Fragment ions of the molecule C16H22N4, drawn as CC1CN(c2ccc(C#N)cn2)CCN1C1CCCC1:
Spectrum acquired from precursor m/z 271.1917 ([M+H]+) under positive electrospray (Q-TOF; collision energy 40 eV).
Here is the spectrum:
strong (>30%): m/z 146.0717 [C8H8N3+] 186.1034 [C11H12N3+]
medium (5-30%): m/z 103.0300 [C6H3N2+] 119.0607 [C7H7N2+] 120.0568 [C6H6N3+] 144.0564 [C8H6N3+] 158.0717 [C9H8N3+] 160.0876 [C9H10N3+] 203.1295 [C11H15N4+]
weak (<5%): m/z 130.0412 [C7H4N3+] 132.0560 [C7H6N3+] 171.0794 [C10H9N3+]
